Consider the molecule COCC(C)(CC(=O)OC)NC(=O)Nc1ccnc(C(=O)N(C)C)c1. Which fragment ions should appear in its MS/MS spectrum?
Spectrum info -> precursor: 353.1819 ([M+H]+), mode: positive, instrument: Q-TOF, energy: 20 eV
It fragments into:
abundant:
353.183 [C16H25N4O5+], 192.077 [C9H10N3O2+], 166.098 [C8H12N3O+]
less abundant:
162.113 [C7H16NO3+]
low abundance:
121.040 [C6H5N2O+]
Collision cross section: 186.4
